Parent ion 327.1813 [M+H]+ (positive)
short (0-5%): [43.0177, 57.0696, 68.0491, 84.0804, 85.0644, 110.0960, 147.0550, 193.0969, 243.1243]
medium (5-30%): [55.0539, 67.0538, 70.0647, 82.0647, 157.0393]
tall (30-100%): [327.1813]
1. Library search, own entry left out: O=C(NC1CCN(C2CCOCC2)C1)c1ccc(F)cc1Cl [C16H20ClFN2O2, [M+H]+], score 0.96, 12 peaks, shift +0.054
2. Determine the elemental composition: C18H22N4O2
3. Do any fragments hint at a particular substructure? 70.0647 = pyrrolinium (proline/pyrrolidine immonium), 57.0696 = butyl cation
4. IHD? 10
5. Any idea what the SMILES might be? O=C(NC1CCN(C2CCOCC2)C1)c1ccc2nccnc2c1
6. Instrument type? Orbitrap ID-X
7. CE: stepped or merged NCE 15/20/45/60
